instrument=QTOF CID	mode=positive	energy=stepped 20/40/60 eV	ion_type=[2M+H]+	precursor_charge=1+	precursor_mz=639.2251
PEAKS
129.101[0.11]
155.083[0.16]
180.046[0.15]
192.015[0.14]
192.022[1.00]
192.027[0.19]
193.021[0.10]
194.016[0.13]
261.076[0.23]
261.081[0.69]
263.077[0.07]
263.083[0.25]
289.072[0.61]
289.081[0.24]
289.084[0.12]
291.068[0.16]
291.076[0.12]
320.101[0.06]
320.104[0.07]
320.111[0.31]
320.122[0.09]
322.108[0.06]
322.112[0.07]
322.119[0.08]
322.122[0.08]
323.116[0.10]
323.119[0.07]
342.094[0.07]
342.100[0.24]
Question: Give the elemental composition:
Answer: C16H18ClN3O2
Question: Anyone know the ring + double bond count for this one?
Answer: 9
Question: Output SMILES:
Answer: CNC(=O)C1CCCN1C(=O)c1[nH]c2ccc(C)cc2c1Cl
